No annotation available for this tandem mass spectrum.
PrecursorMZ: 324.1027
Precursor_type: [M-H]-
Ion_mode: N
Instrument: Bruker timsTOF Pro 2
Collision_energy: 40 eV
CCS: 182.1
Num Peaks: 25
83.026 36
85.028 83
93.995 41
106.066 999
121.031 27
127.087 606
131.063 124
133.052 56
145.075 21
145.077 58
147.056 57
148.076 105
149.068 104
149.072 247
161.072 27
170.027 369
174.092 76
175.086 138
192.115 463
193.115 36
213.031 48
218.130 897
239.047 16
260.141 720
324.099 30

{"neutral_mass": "325.1096", "formula": "C14H19N3O4S", "rdbe": "7", "groups": "amide, lactam, sulfonamide, benzene ring", "smiles": "CNS(=O)(=O)c1ccc(C(=O)N2CCNC(=O)CC2C)cc1"}
